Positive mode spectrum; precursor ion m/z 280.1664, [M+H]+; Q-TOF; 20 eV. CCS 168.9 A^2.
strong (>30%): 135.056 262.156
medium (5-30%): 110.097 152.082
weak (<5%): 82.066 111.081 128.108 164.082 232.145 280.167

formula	C14H21N3O3
groups	amide; alcohol; pyrazole
smiles	O=C(NCCC1(O)CCCOC1)c1cnn(C2CC2)c1
